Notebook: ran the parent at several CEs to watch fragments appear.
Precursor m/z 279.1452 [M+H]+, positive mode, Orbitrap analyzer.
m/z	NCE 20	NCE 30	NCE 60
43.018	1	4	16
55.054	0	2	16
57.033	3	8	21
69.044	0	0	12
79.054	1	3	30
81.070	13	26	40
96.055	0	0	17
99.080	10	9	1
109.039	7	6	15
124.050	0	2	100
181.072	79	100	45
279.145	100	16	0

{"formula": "C13H18N4O3", "smiles": "Cn1c(=O)c2c(ncn2CC2CCCOC2)n(C)c1=O"}
